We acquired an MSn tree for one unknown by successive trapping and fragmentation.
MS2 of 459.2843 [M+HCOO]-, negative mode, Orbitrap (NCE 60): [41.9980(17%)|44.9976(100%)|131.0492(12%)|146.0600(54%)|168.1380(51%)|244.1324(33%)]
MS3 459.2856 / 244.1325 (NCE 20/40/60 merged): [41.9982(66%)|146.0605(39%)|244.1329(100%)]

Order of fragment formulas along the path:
C26H39N2O5-, minus C11H21NO3 gives C15H18NO2-
Formula: C25H38N2O3
Class: Organic acids and derivatives > Carboxylic acids and derivatives
Smiles: CC(C)C1CCC(C(=O)NC(Cc2ccccc2)C(=O)NCC2CCOCC2)CC1
